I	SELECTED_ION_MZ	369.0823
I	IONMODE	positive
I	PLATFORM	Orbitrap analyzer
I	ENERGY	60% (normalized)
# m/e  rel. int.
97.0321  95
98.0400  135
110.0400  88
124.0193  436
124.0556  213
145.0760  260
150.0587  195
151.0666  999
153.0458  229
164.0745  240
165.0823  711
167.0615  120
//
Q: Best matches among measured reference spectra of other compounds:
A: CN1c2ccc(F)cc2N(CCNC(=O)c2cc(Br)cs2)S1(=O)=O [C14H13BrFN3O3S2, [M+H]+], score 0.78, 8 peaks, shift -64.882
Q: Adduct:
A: [M+H]+
Q: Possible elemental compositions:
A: C11H13N8O5P (+1.0 ppm), C15H14F2N4O3S (-1.2 ppm), C10H18F2O12 (-4.4 ppm); 79 CHNOPSFCl formulas within 5 ppm
Q: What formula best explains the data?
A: C15H14F2N4O3S
Q: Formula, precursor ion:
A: C15H15F2N4O3S+
Q: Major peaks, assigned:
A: 165.0823 C9H10FN2+, 153.0458 C7H6FN2O+, 151.0666 C8H8FN2+, 145.0760 C9H9N2+, 124.0193 C6H3FNO+
Q: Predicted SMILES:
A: N1(CCNC(=O)c2ccncc2F)c2cc(F)ccc2N(C)S1(=O)=O
